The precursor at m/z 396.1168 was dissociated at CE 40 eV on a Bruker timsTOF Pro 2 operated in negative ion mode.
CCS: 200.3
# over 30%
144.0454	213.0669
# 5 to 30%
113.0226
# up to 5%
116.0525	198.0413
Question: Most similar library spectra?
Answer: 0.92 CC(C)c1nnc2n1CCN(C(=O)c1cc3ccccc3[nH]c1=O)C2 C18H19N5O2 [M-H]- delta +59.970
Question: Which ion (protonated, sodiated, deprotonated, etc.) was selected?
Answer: [M-H]-
Question: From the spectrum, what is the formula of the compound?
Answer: C21H17F2N3O3
Question: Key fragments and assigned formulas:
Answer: 213.0669 C12H9N2O2-; 144.0454 C9H6NO-; 113.0226 C6H3F2-
Question: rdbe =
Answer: 14
Question: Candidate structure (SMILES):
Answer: O=C(c1ccc(F)c(F)c1)N1CCN(C(=O)c2cc3ccccc3c(=O)[nH]2)CC1
